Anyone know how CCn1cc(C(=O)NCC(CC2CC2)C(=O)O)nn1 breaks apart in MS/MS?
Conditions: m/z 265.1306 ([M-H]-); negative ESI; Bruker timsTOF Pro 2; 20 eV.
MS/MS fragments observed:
0-5%	164.095, 113.060
5-30%	193.134, 166.087, 139.062
30-100%	265.131, 142.087, 111.056
